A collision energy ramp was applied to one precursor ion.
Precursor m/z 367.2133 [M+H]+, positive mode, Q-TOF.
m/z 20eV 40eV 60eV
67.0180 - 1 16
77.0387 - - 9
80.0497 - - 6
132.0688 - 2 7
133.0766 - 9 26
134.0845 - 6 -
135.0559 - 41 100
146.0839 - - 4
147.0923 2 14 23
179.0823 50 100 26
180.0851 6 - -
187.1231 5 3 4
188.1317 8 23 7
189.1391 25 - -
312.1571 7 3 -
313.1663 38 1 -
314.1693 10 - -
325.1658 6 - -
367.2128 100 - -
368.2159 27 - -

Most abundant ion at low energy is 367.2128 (C21H27N4O2+); at high energy it is 135.0559 (C7H7N2O+).
Question: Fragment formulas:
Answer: 313.1663 C17H21N4O2+; 189.1391 C12H17N2+; 188.1317 C12H16N2+; 179.0823 C9H11N2O2+; 147.0923 C9H11N2+; 135.0559 C7H7N2O+; 133.0766 C8H9N2+
Question: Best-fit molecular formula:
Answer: C21H26N4O2
Question: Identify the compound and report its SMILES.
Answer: O=C(c1n[nH]c2c1CC(C)OC2C)N1CCN(CC2CC2)c2ccccc21
